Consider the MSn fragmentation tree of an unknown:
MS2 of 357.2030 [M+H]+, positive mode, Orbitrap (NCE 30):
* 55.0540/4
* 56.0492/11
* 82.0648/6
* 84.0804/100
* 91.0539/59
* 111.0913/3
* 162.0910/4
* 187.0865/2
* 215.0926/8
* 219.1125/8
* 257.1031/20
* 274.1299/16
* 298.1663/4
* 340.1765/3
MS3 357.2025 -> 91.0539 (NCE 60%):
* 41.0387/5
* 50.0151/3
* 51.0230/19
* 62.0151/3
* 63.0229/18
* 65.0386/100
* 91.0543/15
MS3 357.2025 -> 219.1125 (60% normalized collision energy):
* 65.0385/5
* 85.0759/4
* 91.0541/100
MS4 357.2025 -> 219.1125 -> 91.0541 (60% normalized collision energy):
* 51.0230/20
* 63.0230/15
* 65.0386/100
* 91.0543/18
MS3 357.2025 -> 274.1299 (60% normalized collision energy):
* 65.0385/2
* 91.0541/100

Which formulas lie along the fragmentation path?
C18H25N6O2+ -(C11H18N6O2)-> C7H7+
C18H25N6O2+ -(C5H9N)-> C13H16N5O2+
1. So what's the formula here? C18H24N6O2
2. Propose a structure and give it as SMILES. NC(=O)CCN(Cc1ccccc1)C(=O)c1cn(C2CCNCC2)nn1
3. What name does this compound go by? 3-{N-benzyl-1-[1-(piperidin-4-yl)-1H-1,2,3-triazol-4-yl]formamido}propanamide
